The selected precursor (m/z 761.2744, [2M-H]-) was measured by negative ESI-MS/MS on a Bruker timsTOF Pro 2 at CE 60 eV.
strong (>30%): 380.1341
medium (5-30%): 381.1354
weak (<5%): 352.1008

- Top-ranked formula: C17H18F3N5O2
- For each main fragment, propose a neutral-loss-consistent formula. 380.1341 C17H17F3N5O2-
